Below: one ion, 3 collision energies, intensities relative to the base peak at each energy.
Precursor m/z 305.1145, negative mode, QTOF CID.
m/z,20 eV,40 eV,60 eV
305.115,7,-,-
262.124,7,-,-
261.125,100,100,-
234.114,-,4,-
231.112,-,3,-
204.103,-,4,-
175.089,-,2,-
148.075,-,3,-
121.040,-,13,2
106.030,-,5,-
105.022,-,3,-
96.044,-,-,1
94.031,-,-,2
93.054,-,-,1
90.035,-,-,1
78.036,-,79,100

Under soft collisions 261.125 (C14H17N2O3-) leads; under hard collisions 78.036 (C5H4N-) leads.
adduct: [M-H]-
fragments: 261.125 C14H17N2O3-, 121.040 C6H5N2O-, 78.036 C5H4N-
formula: C15H18N2O5
smiles: O=C(O)c1cccc(C(=O)NC2CCOC3(CCOC3)C2)n1
